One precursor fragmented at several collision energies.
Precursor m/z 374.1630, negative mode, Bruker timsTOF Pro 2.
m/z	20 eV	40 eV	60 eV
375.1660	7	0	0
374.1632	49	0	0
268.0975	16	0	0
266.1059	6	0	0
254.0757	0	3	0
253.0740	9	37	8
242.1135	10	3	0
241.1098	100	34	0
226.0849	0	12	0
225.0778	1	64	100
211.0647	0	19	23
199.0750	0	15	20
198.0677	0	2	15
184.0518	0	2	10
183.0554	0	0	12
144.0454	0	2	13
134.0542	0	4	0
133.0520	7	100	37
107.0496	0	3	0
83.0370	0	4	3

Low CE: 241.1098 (C13H13N4O-) most intense. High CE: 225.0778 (C12H9N4O-) most intense.
{"adduct": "[M-H]-", "fragments": "268.0975 C14H12N4O2-, 253.0740 C13H9N4O2-, 241.1098 C13H13N4O-, 225.0778 C12H9N4O-, 184.0518 C10H6N3O-, 133.0520 C6H5N4-", "formula": "C21H21N5O2", "smiles": "COc1ccc(C2C(C(=O)Nc3ccccc3C)=C(C)Nc3ncnn32)cc1", "name": "7-(4-methoxyphenyl)-5-methyl-N-(2-methylphenyl)-4H,7H-[1,2,4]triazolo[1,5-a]pyrimidine-6-carboxamide"}
